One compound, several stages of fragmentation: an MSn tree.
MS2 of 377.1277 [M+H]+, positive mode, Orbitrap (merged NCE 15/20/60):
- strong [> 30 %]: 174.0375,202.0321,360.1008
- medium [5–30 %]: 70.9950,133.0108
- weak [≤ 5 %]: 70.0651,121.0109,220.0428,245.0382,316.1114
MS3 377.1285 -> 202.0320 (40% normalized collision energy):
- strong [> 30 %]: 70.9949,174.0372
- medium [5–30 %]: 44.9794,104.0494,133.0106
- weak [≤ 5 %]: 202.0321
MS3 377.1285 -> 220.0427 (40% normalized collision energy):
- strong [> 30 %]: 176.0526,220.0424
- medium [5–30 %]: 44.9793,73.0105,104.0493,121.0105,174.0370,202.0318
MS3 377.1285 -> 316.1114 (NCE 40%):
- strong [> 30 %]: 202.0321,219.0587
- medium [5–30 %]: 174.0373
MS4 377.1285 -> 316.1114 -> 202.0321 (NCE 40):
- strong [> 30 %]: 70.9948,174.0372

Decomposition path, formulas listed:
C17H21N4O4S+ -(C6H13N3O3)-> C11H8NOS+
C17H21N4O4S+ -(CH3NO2)-> C16H18N3O2S+ -(C5H10N2O)-> C11H8NOS+
- Predicted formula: C17H20N4O4S
- Structural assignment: Cc1nc(-c2ccccc2)sc1C(=O)NC(CCCNC(N)=O)C(=O)O
- Compound: EiM08-03954
